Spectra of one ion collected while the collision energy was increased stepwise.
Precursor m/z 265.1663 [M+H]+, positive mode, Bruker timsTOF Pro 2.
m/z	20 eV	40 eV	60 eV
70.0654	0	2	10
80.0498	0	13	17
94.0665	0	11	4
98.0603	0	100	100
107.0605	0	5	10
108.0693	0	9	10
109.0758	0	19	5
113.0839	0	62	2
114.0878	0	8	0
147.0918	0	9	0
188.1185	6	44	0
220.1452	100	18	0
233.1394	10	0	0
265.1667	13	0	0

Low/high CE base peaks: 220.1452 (C12H18N3O+) / 98.0603 (C5H8NO+).
Fragments	233.1394 C12H17N4O+; 220.1452 C12H18N3O+; 188.1185 C11H14N3+; 109.0758 C6H9N2+; 108.0693 C6H8N2+; 98.0603 C5H8NO+; 94.0665 C6H8N+; 80.0498 C5H6N+
Formula	C13H20N4O2
Smiles	COCC1(C(N)=O)CCCN1Cc1ncc(C)cn1
